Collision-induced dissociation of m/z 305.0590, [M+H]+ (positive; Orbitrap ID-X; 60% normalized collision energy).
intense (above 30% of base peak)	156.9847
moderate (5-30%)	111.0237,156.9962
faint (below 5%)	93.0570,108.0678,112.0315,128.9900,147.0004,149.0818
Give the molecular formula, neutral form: C14H10ClFN4O. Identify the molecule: 2-chloro-5-fluoro-N-{7-methyl-[1,2,4]triazolo[4,3-a]pyridin-3-yl}benzamide. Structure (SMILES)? C(=O)(Nc1nnc2cc(C)ccn12)c1cc(F)ccc1Cl.
